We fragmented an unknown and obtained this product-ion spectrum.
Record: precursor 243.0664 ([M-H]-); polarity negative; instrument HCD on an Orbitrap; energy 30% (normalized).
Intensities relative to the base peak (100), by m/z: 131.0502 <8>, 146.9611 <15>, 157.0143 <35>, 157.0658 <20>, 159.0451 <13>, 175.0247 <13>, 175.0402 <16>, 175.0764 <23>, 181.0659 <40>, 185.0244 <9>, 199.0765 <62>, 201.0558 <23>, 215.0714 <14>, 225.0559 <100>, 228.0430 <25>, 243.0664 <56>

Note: [M-H]- assumed; M = 243.0664 + 1.0073 = 244.0737 Da.
Note: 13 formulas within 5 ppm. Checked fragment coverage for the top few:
C14H12O4 +0.5 ppm, 85%
C6H14ClFN4O3 -0.7 ppm, 75%
C12H14F2OS +1.4 ppm, 52%
C7H12N6O2S -2.3 ppm, 24%
C11H13FO5 -4.2 ppm, 16%
Of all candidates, C14H12O4 explains the product ions best (+0.5 ppm, RDBE 9).
Annotated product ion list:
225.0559 C14H9O3-, loss of water (H2O)
215.0714 C13H11O3-, loss of carbon monoxide (CO)
199.0765 C13H11O2-, loss of CO2
181.0659 C13H9O-, loss of CH2O3
Metabolite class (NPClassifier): Shikimates and Phenylpropanoids; Stilbenoids; Monomeric stilbenes
Reported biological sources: Gnetum ula, Gnetum montanum, among others
Hit: Gnetol, C14H12O4, Oc1cc(O)cc(C=Cc2c(O)cccc2O)c1
